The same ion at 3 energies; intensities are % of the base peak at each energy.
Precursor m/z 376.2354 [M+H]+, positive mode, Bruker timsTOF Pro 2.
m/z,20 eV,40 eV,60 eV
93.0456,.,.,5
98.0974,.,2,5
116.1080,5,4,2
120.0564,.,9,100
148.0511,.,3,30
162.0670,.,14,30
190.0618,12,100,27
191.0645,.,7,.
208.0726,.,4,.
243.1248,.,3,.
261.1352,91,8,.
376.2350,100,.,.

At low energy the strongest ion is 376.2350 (C19H30N5O3+), but at high energy 120.0564 (C6H6N3+) outgrows it.
{"formula": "C19H29N5O3", "smiles": "Cc1oc(-c2cnn(C)c2)nc1C(=O)NCC(C)(C)N1CC(C)OC(C)C1"}
